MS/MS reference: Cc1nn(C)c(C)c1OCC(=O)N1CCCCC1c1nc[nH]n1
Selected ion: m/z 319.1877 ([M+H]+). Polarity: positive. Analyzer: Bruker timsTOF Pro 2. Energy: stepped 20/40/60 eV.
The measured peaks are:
84.0818   352
96.0566   206
98.0608   179
125.0718   106
139.0873   96
151.0988   336
153.1142   375
319.1885   1000
